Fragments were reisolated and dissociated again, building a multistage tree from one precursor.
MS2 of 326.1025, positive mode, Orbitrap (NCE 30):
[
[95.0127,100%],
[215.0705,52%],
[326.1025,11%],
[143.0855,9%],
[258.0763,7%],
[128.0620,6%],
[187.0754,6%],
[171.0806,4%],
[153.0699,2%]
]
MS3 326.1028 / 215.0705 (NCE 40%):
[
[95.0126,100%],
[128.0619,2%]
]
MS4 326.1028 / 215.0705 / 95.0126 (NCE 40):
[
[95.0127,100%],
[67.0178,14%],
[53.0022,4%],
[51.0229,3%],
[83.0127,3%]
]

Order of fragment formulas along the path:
C18H16NO5+, minus C5H5NO2 gives C13H11O3+, minus C8H8O gives C5H3O2+
- Precursor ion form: [M+H]+
- Formula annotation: C18H15NO5
- Structural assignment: O=C(NCCc1ccc(OC(=O)c2ccco2)cc1)c1ccco1
- Compound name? 4-[2-(2-furoylamino)ethyl]phenyl 2-furoate
